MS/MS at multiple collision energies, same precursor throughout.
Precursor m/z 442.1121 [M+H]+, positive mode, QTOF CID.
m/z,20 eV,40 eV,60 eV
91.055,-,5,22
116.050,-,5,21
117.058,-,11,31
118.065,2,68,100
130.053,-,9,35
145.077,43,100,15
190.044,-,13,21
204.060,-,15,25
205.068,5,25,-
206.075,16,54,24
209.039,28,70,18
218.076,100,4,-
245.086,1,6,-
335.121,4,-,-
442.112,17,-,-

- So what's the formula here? C19H19N7O2S2
- Compound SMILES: O=S(C)(=O)c1ccc(-n2nnnc2CSc2nnc(-c3ccccc3C)n2C)cc1
